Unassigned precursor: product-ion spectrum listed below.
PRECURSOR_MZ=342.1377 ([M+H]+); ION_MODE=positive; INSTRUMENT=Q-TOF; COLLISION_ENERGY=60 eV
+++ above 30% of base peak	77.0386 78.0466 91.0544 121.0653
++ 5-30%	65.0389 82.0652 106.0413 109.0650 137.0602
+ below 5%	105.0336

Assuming [M+H]+, what neutral mass results? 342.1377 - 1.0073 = 341.1304 Da.
Got 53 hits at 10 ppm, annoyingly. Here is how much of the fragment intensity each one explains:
C14H17F2N5O3 +1.4 ppm, 100%
C17H19N5OS -1.8 ppm, 100%
C16H23NO5S +2.1 ppm, 100%
Coverage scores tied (C16H23NO5S, C14H17F2N5O3); formula set to C16H23NO5S (+2.1 ppm, RDBE 6).
Breaking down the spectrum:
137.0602 C8H9O2+, loss of C8H15NO3S
121.0653 C8H9O+, loss of C8H15NO4S
109.0650 C7H9O+, loss of C9H15NO4S
106.0413 C7H6O+, loss of C9H18NO4S
91.0544 C7H7+, loss of C9H17NO5S
82.0652 C5H8N+, loss of C11H16O5S
78.0466 C6H6+, loss of C10H18NO5S
77.0386 C6H5+, loss of C10H19NO5S; phenyl
65.0389 C5H5+, loss of C11H19NO5S
Spectrum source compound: CCOC(=O)C1CCN(S(=O)(=O)c2ccc(C)cc2OC)CC1, C16H23NO5S.
